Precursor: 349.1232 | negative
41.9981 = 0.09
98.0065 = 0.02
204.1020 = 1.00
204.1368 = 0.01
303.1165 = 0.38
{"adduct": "[M+HCOO]-", "formula": "C16H20N2O2S", "fragments": "303.1165 C16H19N2O2S-; 204.1020 C12H14NO2-; 41.9981 CNO-", "neutral_losses": "CH2O2 (formic acid from the adduct) to 303.1165", "groups": "alcohol, urea, benzene ring, thiophene", "smiles": "O=C(NCC(C)(O)CCc1ccccc1)Nc1cccs1", "instrument": "Orbitrap ID-X", "collision_energy": "NCE 20%"}
